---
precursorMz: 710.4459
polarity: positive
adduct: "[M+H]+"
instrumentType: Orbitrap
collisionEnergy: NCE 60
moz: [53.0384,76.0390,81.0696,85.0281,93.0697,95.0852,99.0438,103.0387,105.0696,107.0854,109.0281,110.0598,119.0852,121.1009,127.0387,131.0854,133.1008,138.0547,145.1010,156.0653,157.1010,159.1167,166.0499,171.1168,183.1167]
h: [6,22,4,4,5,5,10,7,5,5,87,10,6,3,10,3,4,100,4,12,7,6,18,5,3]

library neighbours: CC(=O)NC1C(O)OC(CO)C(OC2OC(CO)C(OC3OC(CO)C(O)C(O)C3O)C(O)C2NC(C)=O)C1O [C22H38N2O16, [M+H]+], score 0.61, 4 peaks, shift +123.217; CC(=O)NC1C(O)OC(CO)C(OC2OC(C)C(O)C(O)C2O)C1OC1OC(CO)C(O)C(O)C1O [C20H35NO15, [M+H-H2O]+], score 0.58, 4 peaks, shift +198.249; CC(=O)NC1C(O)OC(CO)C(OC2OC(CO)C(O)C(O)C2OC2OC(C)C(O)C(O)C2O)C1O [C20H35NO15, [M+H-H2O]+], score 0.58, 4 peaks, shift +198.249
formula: C38H63NO11
precursor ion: C38H64NO11+
rdbe: 8
np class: Terpenoids > Triterpenoids
smiles: CC(O)(CC(=O)NCC(=O)O)CC(=O)OC1C(O)CC2(C)C3=C(CCC2C1(C)C)C1(C)CCC(C(CO)CCC(O)C(C)(C)O)C1(C)C(O)C3
name: Fasciculic acid C
reported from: Hypholoma fasciculare
